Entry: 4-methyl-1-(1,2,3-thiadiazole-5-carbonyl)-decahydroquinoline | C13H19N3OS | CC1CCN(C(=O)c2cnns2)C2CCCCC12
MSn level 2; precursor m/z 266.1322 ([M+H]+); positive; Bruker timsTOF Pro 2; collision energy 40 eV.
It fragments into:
> 30 %: 81.070 [C6H9+],95.086 [C7H11+],152.144 [C10H18N+],180.138 [C11H18NO+]
5–30 %: 67.054 [C5H7+],100.076 [C5H10NO+],109.101 [C8H13+],114.092
Collision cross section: 160.6
